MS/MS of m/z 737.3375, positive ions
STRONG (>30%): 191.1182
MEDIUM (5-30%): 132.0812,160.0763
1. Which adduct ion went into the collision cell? [2M+H]+
2. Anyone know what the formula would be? C20H21FN4O2
3. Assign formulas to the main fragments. 191.1182 C11H15N2O+, 160.0763 C10H10NO+, 132.0812 C9H10N+
4. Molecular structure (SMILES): c1cc(-c2noc(C(C)Nc3ccc(CC(=O)NC)cc3)n2)cc(F)c1C
5. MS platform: Bruker timsTOF Pro 2
6. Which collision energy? 60 eV
7. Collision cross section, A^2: 260.2
